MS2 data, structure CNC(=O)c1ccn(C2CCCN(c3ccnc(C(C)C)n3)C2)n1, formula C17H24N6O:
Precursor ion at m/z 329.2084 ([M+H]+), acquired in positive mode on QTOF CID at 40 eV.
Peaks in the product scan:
204.1502 100
176.1189 24
329.2090 10
150.1031 9
189.1255 3
135.0919 3
CCS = 181.2
